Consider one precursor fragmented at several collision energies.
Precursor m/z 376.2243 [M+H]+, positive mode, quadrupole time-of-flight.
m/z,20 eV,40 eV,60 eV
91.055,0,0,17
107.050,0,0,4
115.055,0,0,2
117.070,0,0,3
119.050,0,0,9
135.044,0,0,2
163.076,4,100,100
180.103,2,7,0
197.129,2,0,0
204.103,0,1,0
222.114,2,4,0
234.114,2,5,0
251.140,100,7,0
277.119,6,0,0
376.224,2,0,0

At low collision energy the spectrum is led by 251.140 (C13H19N2O3+); at high energy, 163.076 (C10H11O2+) takes over.
Q: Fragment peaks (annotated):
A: 251.140 C13H19N2O3+, 163.076 C10H11O2+, 91.055 C7H7+
Q: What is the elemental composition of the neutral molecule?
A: C20H29N3O4
Q: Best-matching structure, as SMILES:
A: O=C(CCNC(=O)NC1CCCCC1)NCCc1ccc2c(c1)OCCO2
